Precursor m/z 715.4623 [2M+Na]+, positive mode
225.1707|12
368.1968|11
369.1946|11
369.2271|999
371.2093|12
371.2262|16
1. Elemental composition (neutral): C19H30N4O2
2. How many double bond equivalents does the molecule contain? 7
3. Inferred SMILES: Cn1nc(CC2CCCCC2NC(=O)C=C2CCCCC2)n(C)c1=O
4. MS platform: Bruker timsTOF Pro 2
5. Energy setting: 60 eV
6. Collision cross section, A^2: 268.9
